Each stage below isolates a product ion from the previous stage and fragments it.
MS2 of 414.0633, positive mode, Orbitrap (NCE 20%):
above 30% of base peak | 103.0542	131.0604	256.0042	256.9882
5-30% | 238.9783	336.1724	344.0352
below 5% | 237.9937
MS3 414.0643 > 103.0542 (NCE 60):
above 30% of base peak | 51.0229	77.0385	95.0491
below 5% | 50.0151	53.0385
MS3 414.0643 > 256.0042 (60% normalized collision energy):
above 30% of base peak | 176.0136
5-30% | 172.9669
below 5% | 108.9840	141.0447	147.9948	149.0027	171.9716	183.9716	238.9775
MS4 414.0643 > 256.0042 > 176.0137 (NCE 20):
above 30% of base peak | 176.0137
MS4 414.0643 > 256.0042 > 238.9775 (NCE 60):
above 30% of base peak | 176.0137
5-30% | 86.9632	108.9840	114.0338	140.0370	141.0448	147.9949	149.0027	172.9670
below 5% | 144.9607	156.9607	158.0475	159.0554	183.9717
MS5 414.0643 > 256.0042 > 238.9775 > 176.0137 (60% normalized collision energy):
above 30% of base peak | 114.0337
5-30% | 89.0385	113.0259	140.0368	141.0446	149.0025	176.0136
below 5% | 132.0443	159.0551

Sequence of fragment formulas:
C18H14Cl2N7O+ -(C8H6N4)-> C10H8Cl2N3O+ -(CH3ClNO)-> C9H5ClN2+
C18H14Cl2N7O+ -(C8H6N4)-> C10H8Cl2N3O+ -(H3N)-> C10H5Cl2N2O+ -(CClO)-> C9H5ClN2+
- Which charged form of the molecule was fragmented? [M+H]+
- Proposed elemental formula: C18H13Cl2N7O
- Molecular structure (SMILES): O=C(NC(c1ccccc1)c1nn[nH]n1)c1ccn(-c2ccc(Cl)cc2Cl)n1
